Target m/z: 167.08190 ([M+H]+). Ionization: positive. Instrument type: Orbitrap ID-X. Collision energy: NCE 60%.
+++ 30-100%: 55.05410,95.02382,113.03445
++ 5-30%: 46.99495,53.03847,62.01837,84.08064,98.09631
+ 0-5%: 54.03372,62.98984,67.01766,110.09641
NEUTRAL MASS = 166.0742
FORMULA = C8H10N2O2
RDBE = 5
SMILES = O=C(O)c1ccnn1CC1CC1
